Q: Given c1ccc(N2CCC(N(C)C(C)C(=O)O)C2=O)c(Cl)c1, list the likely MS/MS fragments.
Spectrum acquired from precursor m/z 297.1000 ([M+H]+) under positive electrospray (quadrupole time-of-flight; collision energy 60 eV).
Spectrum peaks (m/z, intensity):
75.023 [8] "C6H3+"
77.039 [12] "C6H5+"
80.049 [4] "C5H6N+"
81.057 [3] "C5H7N+"
86.096 [7] "C5H12N+"
94.065 [3] "C6H8N+"
103.055 [3] "C8H7+"
104.050 [5] "C7H6N+"
105.058 [3] "C7H7N+"
111.000 [79] "C6H4Cl+"
117.058 [8] "C8H7N+"
124.076 [3] "C7H10NO+"
125.015 [5] "C7H6Cl+"
130.066 [92] "C9H8N+"
138.011 [100] "C7H5ClN+"
139.006 [8]
140.027 [79] "C7H7ClN+"
164.027 [3] "C9H7ClN+"
166.043 [7] "C9H9ClN+"
194.037 [16] "C10H9ClNO+"
